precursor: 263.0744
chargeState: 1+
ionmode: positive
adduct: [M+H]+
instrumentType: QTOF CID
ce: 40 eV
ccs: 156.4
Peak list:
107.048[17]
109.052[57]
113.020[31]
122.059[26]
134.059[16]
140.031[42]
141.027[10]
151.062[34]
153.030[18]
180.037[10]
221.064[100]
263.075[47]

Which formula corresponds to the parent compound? C12H8F2N4O
Best-matching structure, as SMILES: Cc1cc(Oc2ccc(F)c(F)c2)n2ncnc2n1
Which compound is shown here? 7-(3,4-difluorophenoxy)-5-methyl-[1,2,4]triazolo[1,5-a]pyrimidine
